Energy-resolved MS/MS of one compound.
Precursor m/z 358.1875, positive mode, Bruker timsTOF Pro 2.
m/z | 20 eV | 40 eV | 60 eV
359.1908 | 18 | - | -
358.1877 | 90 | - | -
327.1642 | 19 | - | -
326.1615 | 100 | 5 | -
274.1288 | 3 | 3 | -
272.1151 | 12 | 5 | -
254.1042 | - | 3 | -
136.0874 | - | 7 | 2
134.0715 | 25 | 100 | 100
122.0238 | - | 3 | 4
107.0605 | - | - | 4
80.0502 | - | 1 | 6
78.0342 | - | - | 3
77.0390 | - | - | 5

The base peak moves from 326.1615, C17H20N5O2+, at the lowest energy to 134.0715, C7H8N3+, at the highest.
Fragmented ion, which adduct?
[M+H]+
What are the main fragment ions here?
326.1615 C17H20N5O2+, 272.1151 C13H14N5O2+, 134.0715 C7H8N3+
Anyone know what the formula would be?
C18H23N5O3
SMILES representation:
c12nc(COC)nn1CC(NC(=O)c1ccnc(OC3CCC3)c1)CC2
Which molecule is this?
2-cyclobutoxy-N-[2-(methoxymethyl)-5H,6H,7H,8H-[1,2,4]triazolo[1,5-a]pyridin-6-yl]pyridine-4-carboxamide
